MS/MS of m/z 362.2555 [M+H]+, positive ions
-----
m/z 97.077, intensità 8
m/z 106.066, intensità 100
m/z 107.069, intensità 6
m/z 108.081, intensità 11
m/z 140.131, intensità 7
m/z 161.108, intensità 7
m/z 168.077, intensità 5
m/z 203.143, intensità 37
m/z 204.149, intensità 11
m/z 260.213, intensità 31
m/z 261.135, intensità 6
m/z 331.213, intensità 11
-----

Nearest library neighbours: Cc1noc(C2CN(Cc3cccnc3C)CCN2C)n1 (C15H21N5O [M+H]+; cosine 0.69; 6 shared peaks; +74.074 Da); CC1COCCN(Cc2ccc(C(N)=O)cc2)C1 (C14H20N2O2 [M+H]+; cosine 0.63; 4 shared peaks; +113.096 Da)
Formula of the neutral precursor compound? C19H31N5O2
Which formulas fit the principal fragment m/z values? 331.213 C18H27N4O2+; 261.135 C13H17N4O2+; 260.213 C16H26N3+; 168.077 C7H10N3O2+; 161.108 C10H13N2+; 140.131 C8H16N2+; 108.081 C7H10N+; 106.066 C7H8N+
Neutral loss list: CH5N (methylamine) to 331.213
In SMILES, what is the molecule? CCC(C)C1CN(Cc2ccc(C)nc2)CCN1CC(=O)NC(=O)NC
Instrument: Bruker timsTOF Pro 2
CE: 40 eV
Collision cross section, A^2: 186.7
